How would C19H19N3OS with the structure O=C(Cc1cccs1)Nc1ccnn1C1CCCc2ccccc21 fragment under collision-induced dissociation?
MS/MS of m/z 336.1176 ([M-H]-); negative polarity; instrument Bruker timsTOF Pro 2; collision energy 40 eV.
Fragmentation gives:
mz,intensity,formula
82.0417,198,C3H4N3-
94.9963,80,C5H3S-
96.0048,427,C5H4S-
97.0123,999,C5H5S-
108.0210,305,C4H2N3O-
122.9907,567,C6H3OS-
206.0390,116,C9H8N3OS-
238.0992,23,C14H12N3O-
336.1183,48,C19H18N3OS-
